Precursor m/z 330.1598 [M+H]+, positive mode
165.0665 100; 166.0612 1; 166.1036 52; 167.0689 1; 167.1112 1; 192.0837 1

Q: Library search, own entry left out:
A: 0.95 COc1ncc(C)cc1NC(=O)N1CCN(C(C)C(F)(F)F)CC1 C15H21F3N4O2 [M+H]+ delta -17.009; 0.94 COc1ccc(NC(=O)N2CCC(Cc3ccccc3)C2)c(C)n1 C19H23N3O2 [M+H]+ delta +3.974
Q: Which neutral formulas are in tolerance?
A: C15H24ClF4N (-2.5 ppm), C18H20FN3O2 (-4.3 ppm), C13H20FN5O4 (+7.9 ppm), C11H22F3N5OS (+8.5 ppm); 41 CHNOPSFCl formulas within 10 ppm
Q: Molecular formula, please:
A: C18H20FN3O2
Q: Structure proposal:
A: Cc1ccn(C)c(=O)c1NC(=O)N1CCc2cccc(F)c2C1C
Q: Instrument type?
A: Bruker timsTOF Pro 2
Q: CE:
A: 20 eV
Q: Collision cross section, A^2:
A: 175.1
